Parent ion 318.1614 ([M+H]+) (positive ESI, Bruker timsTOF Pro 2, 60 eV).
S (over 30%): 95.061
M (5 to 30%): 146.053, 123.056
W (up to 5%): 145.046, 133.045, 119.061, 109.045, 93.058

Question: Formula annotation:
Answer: C17H20FN3O2
Question: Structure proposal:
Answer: Cc1cc(CC(=O)NCC2CCOC2c2ccc(F)cc2)n[nH]1
Question: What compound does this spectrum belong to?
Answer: N-{[(2R,3S)-2-(4-fluorophenyl)oxolan-3-yl]methyl}-2-(5-methyl-1H-pyrazol-3-yl)acetamide
